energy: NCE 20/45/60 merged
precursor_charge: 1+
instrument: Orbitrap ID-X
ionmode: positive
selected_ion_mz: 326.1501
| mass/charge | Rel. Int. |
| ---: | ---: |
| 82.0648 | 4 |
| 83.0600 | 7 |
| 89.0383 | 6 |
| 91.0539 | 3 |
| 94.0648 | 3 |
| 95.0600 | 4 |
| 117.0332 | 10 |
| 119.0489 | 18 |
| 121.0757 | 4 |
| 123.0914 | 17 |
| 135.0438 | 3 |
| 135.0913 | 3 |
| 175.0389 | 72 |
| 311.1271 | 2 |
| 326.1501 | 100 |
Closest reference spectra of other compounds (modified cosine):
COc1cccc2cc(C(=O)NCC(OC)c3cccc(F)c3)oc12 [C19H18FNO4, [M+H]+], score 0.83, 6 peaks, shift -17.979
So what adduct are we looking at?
[M+H]+
Elemental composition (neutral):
C18H19N3O3
Formula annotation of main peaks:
175.0389 C10H7O3+, 123.0914 C7H11N2+, 119.0489 C8H7O+, 117.0332 C8H5O+, 83.0600 C4H7N2+
Proposed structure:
n1ccn(CC2CN(C(=O)c3cc4cccc(OC)c4o3)C2)c1C
